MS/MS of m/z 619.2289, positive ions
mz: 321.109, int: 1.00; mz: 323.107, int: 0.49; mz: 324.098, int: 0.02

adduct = [2M+Na]+
formula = C13H19ClN4O2
precursor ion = C26H38Cl2N8NaO4+
fragments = 321.109 C13H19ClN4NaO2+
instrument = Bruker timsTOF Pro 2
collision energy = 40 eV
ccs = 249.4
